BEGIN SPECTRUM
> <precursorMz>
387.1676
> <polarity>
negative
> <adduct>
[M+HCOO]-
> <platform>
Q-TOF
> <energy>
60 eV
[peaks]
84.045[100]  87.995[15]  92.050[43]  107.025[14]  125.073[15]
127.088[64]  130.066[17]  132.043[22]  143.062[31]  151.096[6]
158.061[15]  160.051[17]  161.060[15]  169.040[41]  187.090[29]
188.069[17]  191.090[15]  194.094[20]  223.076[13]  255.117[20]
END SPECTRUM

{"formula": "C18H22N4O3", "smiles": "C1C(C)C(C(N)=O)CN1C(=O)c1cnn(-c2ccccc2)c1COC", "name": "(3S,4S)-1-[5-(methoxymethyl)-1-phenyl-1H-pyrazole-4-carbonyl]-4-methylpyrrolidine-3-carboxamide"}
